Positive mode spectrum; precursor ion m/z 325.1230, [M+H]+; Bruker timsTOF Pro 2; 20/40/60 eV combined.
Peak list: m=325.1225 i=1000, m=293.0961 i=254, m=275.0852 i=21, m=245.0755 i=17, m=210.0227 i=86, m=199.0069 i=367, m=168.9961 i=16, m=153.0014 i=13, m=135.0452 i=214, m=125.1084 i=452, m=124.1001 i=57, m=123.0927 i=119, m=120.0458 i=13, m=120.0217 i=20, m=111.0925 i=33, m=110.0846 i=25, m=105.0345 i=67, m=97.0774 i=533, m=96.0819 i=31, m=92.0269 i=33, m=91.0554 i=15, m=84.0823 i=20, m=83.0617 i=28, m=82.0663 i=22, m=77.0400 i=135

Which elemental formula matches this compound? C15H20N2O4S. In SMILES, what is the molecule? C1CC1N1CCN(S(=O)(=O)c2ccccc2C(=O)OC)CC1.
